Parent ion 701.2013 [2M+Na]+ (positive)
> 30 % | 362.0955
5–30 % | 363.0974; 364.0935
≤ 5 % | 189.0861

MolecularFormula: C15H18FN3O3S. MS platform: Bruker timsTOF Pro 2. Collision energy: 20/40/60 eV combined. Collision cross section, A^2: 251.9.
